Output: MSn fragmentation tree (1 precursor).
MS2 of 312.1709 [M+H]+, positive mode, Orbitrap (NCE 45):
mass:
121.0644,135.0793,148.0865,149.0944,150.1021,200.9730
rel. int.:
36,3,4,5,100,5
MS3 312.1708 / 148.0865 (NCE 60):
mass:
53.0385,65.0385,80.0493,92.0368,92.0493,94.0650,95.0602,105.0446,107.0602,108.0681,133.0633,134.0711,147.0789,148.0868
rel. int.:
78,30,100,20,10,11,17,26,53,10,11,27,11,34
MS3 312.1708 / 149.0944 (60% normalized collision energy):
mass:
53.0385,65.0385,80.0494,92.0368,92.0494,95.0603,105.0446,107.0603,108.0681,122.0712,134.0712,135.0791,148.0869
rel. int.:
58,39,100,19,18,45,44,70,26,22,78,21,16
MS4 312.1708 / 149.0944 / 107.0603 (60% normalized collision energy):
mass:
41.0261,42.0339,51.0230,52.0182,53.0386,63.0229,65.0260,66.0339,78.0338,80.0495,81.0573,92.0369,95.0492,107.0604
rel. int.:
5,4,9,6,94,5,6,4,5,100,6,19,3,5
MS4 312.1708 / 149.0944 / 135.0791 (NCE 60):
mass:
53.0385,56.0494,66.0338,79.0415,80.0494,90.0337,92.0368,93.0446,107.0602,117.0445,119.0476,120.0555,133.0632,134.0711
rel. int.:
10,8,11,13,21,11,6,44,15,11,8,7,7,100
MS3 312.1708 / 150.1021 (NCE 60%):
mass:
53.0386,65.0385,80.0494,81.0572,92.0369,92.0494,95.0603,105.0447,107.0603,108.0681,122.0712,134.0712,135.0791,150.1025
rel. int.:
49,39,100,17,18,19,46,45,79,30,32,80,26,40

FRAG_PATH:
C18H22N3O2+, minus C10H12O2 gives C8H10N3+
C18H22N3O2+, minus C10H11O2 gives C8H11N3+, minus C2H4N gives C6H7N2+
C18H22N3O2+, minus C10H11O2 gives C8H11N3+, minus CH2 gives C7H9N3+
C18H22N3O2+, minus C10H10O2 gives C8H12N3+
FORMULA	C18H21N3O2
SMILES	COc1ccc(CCC(=O)N2CCNc3ncc(C)cc32)cc1
